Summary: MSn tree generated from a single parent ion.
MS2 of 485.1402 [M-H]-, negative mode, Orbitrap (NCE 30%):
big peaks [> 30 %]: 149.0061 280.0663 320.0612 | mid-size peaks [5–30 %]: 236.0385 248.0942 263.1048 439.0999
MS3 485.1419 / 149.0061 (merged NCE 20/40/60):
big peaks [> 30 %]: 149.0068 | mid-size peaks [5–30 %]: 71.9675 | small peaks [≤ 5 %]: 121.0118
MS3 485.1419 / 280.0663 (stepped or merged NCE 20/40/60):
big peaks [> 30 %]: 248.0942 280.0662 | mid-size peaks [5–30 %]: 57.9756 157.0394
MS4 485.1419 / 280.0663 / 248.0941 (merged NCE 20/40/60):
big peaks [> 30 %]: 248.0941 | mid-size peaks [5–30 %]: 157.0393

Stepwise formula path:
C25H21N6O3S-, minus C17H16N6O2 gives C8H5OS-
C25H21N6O3S-, minus C11H11NO3 gives C14H10N5S-, minus S gives C14H10N5-
Neutral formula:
C25H22N6O3S
Structure, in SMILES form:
CCOC(=O)c1ccccc1NC(=O)CSc1nnc2c3cc(-c4ccc(C)cc4)nn3ccn12
